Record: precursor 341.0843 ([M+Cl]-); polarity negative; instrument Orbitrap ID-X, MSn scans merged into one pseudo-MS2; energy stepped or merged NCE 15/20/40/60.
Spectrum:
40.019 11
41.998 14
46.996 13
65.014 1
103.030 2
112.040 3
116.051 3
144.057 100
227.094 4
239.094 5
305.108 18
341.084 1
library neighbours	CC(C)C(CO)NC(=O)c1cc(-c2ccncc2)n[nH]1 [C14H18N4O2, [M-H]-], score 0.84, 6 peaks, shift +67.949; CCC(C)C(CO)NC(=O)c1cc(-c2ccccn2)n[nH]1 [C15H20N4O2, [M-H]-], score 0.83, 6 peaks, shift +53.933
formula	C14H18N4O2S
diagnostic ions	41.998 = cyanate
smiles	C(=O)(NC(CO)CCSC)c1cc(-c2ccccn2)n[nH]1
